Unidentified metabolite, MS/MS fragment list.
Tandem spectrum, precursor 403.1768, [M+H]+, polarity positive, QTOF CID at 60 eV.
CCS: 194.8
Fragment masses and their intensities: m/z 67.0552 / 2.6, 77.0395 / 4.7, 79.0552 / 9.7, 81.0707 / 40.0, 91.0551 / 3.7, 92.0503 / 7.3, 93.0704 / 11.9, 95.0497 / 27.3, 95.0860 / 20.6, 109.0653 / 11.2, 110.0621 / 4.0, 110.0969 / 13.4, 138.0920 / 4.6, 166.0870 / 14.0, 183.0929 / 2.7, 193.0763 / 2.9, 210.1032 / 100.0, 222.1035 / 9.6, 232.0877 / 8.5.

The [M+H]+ assignment implies a neutral mass of 403.1768 - 1.0073 = 402.1695 Da.
The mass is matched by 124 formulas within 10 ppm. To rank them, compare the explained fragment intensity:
C23H22N4O3 +0.8 ppm, 100%
C16H22N10OS -0.9 ppm, 100%
C13H20F2N10O3 +1.8 ppm, 100%
Parsimony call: C23H22N4O3 (+0.8 ppm, RDBE 15) beats C16H22N10OS, which covers the fragments equally but needs more heteroatom kinds.
Taking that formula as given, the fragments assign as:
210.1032 C13H12N3+, loss of C10H11NO3
166.0870 C9H12NO2+, loss of C14H11N3O
110.0969 C7H12N+, loss of C16H11N3O3
109.0653 C7H9O+, loss of C16H14N4O2
95.0860 C7H11+, loss of C16H12N4O3
95.0497 C6H7O+, loss of C17H16N4O2
93.0704 C7H9+, loss of C16H14N4O3
81.0707 C6H9+, loss of C17H14N4O3
79.0552 C6H7+, loss of C17H16N4O3
Fragment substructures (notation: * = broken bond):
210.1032 *Nc1ccccc1-c1nc2ccccc2[nH]1
166.0870 *CN1C(=O)C2CCCCC2C1=O
81.0707 *C1CCCCC1*
Confirmed: O=C(CN1C(=O)C2CCCCC2C1=O)Nc1ccccc1-c1nc2ccccc2[nH]1 (C23H22N4O3).
